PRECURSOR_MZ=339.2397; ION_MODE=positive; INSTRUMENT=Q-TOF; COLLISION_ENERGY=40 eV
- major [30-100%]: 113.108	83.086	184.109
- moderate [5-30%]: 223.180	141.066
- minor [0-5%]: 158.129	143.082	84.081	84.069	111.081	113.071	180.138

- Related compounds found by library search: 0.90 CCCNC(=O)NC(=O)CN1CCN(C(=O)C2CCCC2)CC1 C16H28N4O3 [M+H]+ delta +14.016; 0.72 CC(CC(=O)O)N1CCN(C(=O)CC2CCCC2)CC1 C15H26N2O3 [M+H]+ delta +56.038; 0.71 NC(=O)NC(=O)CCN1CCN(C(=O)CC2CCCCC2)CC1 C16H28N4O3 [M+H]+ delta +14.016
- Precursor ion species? [M+H]+
- Formula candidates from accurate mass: C14H31FN4O4 (-1.5 ppm), C17H30N4O3 (+1.9 ppm), C12H31ClN8O (+4.4 ppm), C16H34O7 (+5.8 ppm), C17H33ClF2N2 (+7.1 ppm); 18 CHNOPSFCl formulas within 10 ppm
- Identify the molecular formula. C17H30N4O3
- What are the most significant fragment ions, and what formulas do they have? 223.180 C13H23N2O+; 184.109 C8H14N3O2+; 141.066 C6H9N2O2+; 113.108 C6H13N2+; 83.086 C6H11+
- Top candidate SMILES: CCNC(=O)NC(=O)C(C)N1CCN(C(=O)C2CCCCC2)CC1
